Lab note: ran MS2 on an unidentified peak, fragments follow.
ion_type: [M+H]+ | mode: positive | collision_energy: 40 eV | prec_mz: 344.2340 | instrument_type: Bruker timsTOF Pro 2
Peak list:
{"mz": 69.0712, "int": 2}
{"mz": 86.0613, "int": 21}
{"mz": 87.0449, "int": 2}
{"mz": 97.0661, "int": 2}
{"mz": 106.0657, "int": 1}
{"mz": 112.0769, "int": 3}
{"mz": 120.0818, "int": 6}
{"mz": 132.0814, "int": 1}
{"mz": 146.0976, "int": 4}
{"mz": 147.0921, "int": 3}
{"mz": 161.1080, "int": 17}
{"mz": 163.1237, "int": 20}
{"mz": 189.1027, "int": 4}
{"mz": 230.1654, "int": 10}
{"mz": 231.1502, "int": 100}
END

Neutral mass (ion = [M+H]+): 344.2340 - 1.0073 = 343.2267 Da.
A 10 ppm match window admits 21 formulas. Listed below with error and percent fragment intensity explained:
C20H29N3O2 +2.2 ppm, 100%
C18H34NO3P -2.6 ppm, 70%
C10H27F2N9O2 +3.3 ppm, 71%
C13H26FN9O +6.7 ppm, 97%
C16H25N9 +10.0 ppm, 86%
Coverage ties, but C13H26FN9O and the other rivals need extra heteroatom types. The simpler C20H29N3O2 is right (+2.2 ppm; RDBE 8).
Interpretation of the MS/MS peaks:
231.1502 C14H19N2O+, loss of C6H11NO
230.1654 C14H20N3+, loss of C6H10O2
189.1027 C11H13N2O+, loss of C9H17NO
163.1237 C10H15N2+, loss of C10H15NO2
161.1080 C10H13N2+, loss of C10H17NO2
146.0976 C10H12N+, loss of C10H18N2O2
120.0818 C8H10N+, loss of C12H20N2O2
86.0613 C4H8NO+, loss of C16H22N2O
Rough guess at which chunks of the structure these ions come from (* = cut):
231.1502 *CCCC(=O)N1CCN(c2ccccc2)CC1
189.1027 *C(=O)N1CCN(c2ccccc2)CC1
163.1237 *N1CCN(c2ccccc2)CC1
161.1080 *N1CCN(c2ccccc2)CC1
Best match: O=C(NCCCC(=O)N1CCN(c2ccccc2)CC1)C1CCCC1 [C20H29N3O2]
